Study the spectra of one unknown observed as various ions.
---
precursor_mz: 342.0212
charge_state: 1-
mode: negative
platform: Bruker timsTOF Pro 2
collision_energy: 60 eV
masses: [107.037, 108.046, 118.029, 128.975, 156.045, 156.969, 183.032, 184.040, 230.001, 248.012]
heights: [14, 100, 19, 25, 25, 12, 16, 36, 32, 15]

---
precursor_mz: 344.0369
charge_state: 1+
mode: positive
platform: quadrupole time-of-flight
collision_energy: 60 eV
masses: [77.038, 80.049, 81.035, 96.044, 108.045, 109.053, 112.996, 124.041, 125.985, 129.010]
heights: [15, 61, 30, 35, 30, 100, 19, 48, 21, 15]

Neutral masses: 343.0285 from 342.0212 as [M-H]-, 343.0296 from 344.0369 as [M+H]+.
1. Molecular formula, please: C14H14ClNO5S
2. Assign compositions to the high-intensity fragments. from the [M+H]+ precursor, 129.010 C6H6ClO+; 109.053 C6H7NO+; 108.045 C6H6NO+; 80.049 C5H6N+; 77.038 C6H5+
3. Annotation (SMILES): COc1cc(S(=O)(=O)Nc2cccc(O)c2)c(OC)cc1Cl
